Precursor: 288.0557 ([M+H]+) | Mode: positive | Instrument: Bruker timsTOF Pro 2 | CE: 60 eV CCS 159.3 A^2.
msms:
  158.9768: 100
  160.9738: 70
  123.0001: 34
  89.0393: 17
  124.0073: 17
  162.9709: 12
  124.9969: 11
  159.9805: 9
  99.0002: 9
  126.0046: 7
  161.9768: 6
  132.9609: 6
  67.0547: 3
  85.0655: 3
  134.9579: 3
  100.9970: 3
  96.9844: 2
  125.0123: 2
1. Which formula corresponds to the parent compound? C13H15Cl2NO2
2. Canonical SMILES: O=C(Cc1c(Cl)cccc1Cl)NCC1CCCO1
